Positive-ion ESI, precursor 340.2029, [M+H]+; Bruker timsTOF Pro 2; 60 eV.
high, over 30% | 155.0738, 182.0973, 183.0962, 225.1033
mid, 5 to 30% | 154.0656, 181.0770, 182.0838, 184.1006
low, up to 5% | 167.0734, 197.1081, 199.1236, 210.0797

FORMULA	C20H25N3O2
SMILES	CC(NC(=O)NC1CCCCC1O)c1ccc(-c2ccncc2)cc1
